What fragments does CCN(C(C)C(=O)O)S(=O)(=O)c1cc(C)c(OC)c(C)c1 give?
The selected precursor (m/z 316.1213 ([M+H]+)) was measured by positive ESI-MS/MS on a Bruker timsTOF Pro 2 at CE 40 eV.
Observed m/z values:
```
72.081 ... 69%,
77.039 ... 16%,
79.054 ... 30%,
91.055 ... 17%,
103.055 ... 21%,
105.070 ... 100%,
107.050 ... 3%,
107.087 ... 4%,
115.055 ... 5%,
120.056 ... 6%,
135.082 ... 11%,
151.076 ... 3%
```
Collision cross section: 166.9
